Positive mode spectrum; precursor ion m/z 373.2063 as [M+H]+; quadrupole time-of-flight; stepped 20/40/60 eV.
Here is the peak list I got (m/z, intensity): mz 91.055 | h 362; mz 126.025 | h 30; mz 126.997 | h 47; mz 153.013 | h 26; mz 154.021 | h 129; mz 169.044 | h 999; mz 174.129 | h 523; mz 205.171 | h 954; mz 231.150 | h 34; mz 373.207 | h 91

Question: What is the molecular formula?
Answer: C20H28N4OS
Question: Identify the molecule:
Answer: 1-(1-benzylpiperidin-4-yl)-1-methyl-3-[5-(propan-2-yl)-1,3-thiazol-2-yl]urea
Question: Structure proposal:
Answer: CC(C)c1cnc(NC(=O)N(C)C2CCN(Cc3ccccc3)CC2)s1
